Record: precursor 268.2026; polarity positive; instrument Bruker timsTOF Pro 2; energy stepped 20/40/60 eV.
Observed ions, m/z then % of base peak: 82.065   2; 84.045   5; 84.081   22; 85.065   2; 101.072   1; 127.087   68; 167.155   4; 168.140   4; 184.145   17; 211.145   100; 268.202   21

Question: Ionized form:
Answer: [M+H]+
Question: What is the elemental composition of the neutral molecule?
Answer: C14H25N3O2
Question: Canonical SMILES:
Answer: CC(C)CC(=O)N1CCC(NC(=O)N2CCC2)CC1
